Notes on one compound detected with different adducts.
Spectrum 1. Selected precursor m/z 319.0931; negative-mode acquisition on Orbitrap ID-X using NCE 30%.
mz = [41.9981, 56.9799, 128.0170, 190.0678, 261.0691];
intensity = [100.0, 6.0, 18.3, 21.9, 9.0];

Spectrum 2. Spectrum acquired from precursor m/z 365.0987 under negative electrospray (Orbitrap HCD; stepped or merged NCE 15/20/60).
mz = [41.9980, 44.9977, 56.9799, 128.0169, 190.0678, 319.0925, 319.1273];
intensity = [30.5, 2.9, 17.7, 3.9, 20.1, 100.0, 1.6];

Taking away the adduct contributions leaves 320.1004 from 319.0931 as [M-H]-, 320.1005 from 365.0987 as [M+HCOO]-.
formula	C13H18F2N2O3S
fragments	from the [M+HCOO]- precursor, 319.0925 C13H17F2N2O3S-; 41.9980 CNO-
smiles	COCc1ncc(C(=O)NCC2(O)CCC(F)(F)CC2)s1
